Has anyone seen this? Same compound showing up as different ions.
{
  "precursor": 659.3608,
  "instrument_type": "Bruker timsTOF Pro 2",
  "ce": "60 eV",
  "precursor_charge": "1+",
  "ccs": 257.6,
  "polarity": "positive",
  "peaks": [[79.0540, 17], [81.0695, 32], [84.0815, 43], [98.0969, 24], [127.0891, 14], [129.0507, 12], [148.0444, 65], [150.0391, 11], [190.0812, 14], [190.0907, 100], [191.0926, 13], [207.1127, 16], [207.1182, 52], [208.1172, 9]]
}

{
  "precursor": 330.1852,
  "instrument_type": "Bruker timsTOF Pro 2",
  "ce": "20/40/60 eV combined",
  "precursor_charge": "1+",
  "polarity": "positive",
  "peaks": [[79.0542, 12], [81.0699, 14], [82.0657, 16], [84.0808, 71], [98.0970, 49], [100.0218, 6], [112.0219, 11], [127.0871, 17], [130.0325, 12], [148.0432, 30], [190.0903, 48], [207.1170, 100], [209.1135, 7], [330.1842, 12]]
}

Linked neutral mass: 329.1768 from 659.3608 as [2M+H]+; 329.1779 from 330.1852 as [M+H]+
Formula	C15H27N3O3S
Fragments	from the [2M+H]+ precursor, 190.0907 C8H16NO2S+, 148.0444 C5H10NO2S+, 98.0969 C6H12N+, 84.0815 C5H10N+, 81.0695 C6H9+
Smiles	C#CC(NC(=O)NC1CCN(S(=O)(=O)C(C)C)CC1)C(C)C
